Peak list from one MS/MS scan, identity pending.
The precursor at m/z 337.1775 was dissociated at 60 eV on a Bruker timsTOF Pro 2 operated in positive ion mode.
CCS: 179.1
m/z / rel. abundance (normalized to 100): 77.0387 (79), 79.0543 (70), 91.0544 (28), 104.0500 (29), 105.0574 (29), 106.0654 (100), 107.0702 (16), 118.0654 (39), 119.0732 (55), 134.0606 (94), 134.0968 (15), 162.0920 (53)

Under [M+H]+, neutral M equals 337.1775 - 1.0073 = 336.1702 Da.
Of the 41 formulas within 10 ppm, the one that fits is C18H20N6O (+1.1 ppm, RDBE 12).
Explaining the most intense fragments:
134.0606 C8H8NO+, loss of C10H13N5
119.0732 C8H9N+, loss of C10H12N5O
106.0654 C7H8N+, loss of C11H13N5O
79.0543 C6H7+, loss of C12H14N6O
77.0387 C6H5+, loss of C12H16N6O; phenyl
Pretty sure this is CCN(C)c1ccc(C(=O)Nc2cc(-n3cnnn3)ccc2C)cc1 - formula checks out as C18H20N6O.
